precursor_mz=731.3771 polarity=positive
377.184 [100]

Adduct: [2M+Na]+
Formula: C21H26N2O3
Fragments: 377.184 C21H26N2NaO3+
Instrument: Bruker timsTOF Pro 2
Collision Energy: 20/40/60 eV combined
Ccs: 269.4
